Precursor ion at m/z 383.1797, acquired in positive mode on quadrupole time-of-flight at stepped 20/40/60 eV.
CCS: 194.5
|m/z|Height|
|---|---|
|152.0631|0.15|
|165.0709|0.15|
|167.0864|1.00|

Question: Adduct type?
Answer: [M+H]+
Question: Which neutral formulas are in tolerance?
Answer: C22H26N2O2S (+2.4 ppm), C13H23N10O2P (-4.9 ppm), C13H25F2N6O3P (+8.0 ppm); 90 CHNOPSFCl formulas within 10 ppm
Question: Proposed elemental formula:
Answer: C22H26N2O2S
Question: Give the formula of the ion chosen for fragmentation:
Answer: C22H27N2O2S+
Question: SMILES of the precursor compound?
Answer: O=C(CSC(c1ccccc1)c1ccccc1)NCCC(=O)N1CCCC1
